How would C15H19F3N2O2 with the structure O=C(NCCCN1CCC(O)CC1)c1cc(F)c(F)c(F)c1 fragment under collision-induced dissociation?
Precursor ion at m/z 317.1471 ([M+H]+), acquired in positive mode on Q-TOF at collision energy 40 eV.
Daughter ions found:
159.0058   100.0 [C7H2F3O+]; 188.0322   5.2 [C8H5F3NO+]; 216.0638   25.9 [C10H9F3NO+]
